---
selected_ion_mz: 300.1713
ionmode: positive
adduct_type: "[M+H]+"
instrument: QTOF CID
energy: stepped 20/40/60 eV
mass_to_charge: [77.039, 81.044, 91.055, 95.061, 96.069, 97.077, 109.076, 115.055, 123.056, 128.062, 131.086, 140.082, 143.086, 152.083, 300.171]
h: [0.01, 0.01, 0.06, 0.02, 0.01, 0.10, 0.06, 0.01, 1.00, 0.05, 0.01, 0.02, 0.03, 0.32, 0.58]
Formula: C17H21N3O2
Smiles: Cc1cc(C(=O)NCC2CCOC2c2ccccc2)n(C)n1
